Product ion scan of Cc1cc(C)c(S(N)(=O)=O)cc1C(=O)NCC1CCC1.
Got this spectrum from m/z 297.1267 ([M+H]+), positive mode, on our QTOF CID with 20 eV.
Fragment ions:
m/z: 216.139; rel: 1.000; annotation: C14H18NO+ | m/z: 297.127; rel: 0.754; annotation: C14H21N2O3S+ | m/z: 148.076; rel: 0.359; annotation: C9H10NO+ | m/z: 212.038; rel: 0.330; annotation: C9H10NO3S+ | m/z: 232.134; rel: 0.286 | m/z: 131.050; rel: 0.205; annotation: C9H7O+ | m/z: 280.101; rel: 0.136; annotation: C14H18NO3S+ | m/z: 229.065; rel: 0.053; annotation: C9H13N2O3S+ | m/z: 195.012; rel: 0.037; annotation: C9H7O3S+ | m/z: 120.081; rel: 0.023; annotation: C8H10N+ | m/z: 188.108; rel: 0.022; annotation: C12H14NO+
